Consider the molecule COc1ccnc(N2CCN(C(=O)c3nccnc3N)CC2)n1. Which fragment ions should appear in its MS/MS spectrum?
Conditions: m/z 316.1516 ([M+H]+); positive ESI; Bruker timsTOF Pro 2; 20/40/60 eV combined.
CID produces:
mz,intensity,formula
67.030,8,C3H3N2+
83.061,4,C4H7N2+
94.041,53,C4H4N3+
95.061,5,C5H7N2+
109.040,6,C5H5N2O+
121.052,9,C5H5N4+
122.036,11,C5H4N3O+
152.083,61,C7H10N3O+
165.078,18,C7H9N4O+
178.098,3,C9H12N3O+
195.125,27,C9H15N4O+
316.152,100,C14H18N7O2+
Collision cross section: 169.2
